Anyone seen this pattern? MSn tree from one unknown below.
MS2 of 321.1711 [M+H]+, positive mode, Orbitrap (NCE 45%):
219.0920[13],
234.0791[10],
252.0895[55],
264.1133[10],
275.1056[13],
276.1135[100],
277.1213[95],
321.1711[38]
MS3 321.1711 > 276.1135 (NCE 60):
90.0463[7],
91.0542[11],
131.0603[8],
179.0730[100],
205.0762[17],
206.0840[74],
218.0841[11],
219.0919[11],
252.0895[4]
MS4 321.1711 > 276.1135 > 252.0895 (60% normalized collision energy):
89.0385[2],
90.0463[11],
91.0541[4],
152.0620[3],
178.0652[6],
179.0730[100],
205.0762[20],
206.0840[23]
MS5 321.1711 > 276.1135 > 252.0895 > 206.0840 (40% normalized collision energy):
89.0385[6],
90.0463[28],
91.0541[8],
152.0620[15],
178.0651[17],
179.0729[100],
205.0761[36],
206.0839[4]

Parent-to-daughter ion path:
C19H21N4O+ -(C2H7N)-> C17H14N3O+
{"formula": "C19H20N4O", "class": "Benzimidazoles / Phenylbenzimidazoles", "smiles": "CN(C)Cc1ccc(-c2nc3cccc4c3n2CCNC4=O)cc1"}
